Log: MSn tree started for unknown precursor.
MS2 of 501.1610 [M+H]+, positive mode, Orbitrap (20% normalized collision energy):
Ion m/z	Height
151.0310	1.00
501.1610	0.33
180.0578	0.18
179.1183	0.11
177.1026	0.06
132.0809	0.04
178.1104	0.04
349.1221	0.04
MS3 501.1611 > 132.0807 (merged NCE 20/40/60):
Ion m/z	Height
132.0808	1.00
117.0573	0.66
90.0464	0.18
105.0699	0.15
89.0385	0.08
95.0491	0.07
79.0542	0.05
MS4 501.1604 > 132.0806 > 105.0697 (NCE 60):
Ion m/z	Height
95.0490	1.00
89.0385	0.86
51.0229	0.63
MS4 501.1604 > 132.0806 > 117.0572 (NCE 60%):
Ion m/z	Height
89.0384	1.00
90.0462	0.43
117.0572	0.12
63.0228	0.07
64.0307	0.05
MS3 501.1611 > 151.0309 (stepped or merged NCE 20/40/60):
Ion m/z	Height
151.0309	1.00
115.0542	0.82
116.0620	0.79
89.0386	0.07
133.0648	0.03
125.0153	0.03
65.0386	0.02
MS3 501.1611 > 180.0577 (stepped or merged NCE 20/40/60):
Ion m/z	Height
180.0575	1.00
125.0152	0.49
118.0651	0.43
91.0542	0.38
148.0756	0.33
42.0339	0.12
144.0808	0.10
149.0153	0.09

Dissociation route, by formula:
C26H30ClN2O4S+ -(C17H20ClNO4S)-> C9H10N+ -(CHN)-> C8H9+
C26H30ClN2O4S+ -(C17H20ClNO4S)-> C9H10N+ -(CH3)-> C8H7N+
C26H30ClN2O4S+ -(C17H22N2O4S)-> C9H8Cl+
C26H30ClN2O4S+ -(C16H19NO4S)-> C10H11ClN+
Question: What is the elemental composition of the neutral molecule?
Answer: C26H29ClN2O4S
Question: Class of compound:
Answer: Benzenoids > Benzene and substituted derivatives > Sulfanilides
Question: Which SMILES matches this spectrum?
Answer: COc1ccc(S(=O)(=O)N(CCO)c2ccccc2CN(C)CC=Cc2ccc(Cl)cc2)cc1
Question: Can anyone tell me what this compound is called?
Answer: kn-93
